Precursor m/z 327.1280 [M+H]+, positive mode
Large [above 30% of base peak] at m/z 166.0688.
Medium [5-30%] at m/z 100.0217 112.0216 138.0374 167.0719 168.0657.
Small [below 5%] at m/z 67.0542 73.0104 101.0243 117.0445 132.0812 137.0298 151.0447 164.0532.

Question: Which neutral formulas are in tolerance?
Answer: C17H18N4OS (+1.8 ppm), C12H18F4N4S (+5.8 ppm), C19H19ClN2O (+6.5 ppm); 54 CHNOPSFCl formulas within 10 ppm
Question: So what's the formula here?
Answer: C17H18N4OS
Question: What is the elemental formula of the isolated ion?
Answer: C17H19N4OS+
Question: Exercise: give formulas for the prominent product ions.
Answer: 166.0688 C9H12NS+, 138.0374 C7H8NS+, 100.0217 C4H6NS+
Question: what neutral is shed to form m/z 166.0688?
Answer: C8H7N3O
Question: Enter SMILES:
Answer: N#Cc1ccc(C(=O)NC2(c3nc(C)cs3)CCCC2)nc1C
Question: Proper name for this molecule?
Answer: 5-cyano-6-methyl-N-[1-(4-methyl-1,3-thiazol-2-yl)cyclopentyl]pyridine-2-carboxamide
Question: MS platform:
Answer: Bruker timsTOF Pro 2
Question: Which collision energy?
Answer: 40 eV
Question: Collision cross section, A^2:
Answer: 180.2
